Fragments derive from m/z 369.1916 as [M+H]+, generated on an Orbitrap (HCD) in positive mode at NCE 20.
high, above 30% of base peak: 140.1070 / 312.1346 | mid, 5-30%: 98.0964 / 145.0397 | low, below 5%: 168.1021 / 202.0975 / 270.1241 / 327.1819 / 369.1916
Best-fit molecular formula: C20H24N4O3. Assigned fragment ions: 312.1346 C17H18N3O3+, 270.1241 C15H16N3O2+, 145.0397 C8H5N2O+, 140.1070 C8H14NO+, 98.0964 C6H12N+. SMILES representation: c1(C(=O)NC2CC2)ccc(-c2noc(C(NC(C)=O)C3CCCC3)n2)cc1.
